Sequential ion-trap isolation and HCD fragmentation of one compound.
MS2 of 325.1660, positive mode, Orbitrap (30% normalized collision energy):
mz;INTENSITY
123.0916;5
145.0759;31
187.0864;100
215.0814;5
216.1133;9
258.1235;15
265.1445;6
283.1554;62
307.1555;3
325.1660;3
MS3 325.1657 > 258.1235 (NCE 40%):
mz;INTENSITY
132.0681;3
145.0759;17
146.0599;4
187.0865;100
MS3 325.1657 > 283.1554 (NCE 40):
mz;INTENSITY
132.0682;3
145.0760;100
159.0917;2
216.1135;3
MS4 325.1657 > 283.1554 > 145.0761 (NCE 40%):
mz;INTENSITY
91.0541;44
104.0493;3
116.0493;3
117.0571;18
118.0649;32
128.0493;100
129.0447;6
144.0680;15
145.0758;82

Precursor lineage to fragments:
C18H21N4O2+ -(C4H5N)-> C14H16N3O2+
C18H21N4O2+ -(C2H2O)-> C16H19N4O+ -(C7H10N2O)-> C9H9N2+
Which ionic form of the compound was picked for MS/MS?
[M+H]+
Provide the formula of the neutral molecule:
C18H20N4O2
Enter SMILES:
CC(=O)Nc1cccc2c1ccn2CC(=O)NCCn1cccc1
